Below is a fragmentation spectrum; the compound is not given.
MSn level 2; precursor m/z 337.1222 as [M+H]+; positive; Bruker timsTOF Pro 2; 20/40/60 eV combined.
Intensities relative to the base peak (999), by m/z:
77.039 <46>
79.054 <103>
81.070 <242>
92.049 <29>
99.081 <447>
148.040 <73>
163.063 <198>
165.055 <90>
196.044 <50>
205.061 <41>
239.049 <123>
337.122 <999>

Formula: C16H20N2O4S
Smiles: COc1ccc(-c2nnc(SCC3CCCCO3)o2)cc1OC
